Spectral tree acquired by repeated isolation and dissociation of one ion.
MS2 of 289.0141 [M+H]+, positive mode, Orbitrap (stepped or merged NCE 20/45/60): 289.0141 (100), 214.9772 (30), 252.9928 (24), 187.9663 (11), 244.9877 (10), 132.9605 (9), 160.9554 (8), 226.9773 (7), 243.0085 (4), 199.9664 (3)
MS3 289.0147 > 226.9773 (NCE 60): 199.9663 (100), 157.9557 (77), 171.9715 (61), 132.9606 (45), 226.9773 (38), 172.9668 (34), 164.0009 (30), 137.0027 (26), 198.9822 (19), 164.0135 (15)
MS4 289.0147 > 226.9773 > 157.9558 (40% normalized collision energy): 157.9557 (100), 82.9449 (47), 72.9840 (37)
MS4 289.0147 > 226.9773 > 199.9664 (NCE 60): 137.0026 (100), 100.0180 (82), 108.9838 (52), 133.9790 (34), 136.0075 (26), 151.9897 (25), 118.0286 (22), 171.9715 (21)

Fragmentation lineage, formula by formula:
C11H11Cl2N2O3+ -(C2H6O2)-> C9H5Cl2N2O+ -(C3H3NO)-> C6H2Cl2N+
C11H11Cl2N2O3+ -(C2H6O2)-> C9H5Cl2N2O+ -(CHN)-> C8H4Cl2NO+
{"formula": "C11H10Cl2N2O3", "smiles": "OC1CN(c2nc3cc(Cl)cc(Cl)c3o2)CC1O", "name": "1-(5,7-dichloro-1,3-benzoxazol-2-yl)pyrrolidine-3,4-diol"}
